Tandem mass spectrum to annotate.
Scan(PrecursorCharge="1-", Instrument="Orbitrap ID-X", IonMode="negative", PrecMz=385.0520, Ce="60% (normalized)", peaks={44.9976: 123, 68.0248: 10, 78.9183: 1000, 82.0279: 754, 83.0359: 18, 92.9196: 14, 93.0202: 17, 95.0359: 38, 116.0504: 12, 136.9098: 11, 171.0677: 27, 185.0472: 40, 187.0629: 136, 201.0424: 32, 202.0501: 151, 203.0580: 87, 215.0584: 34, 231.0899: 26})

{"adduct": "[M+HCOO]-", "formula": "C13H17BrN4O2", "smiles": "CCOc1cc(CNc2ncn[nH]2)cc(Br)c1OCC"}
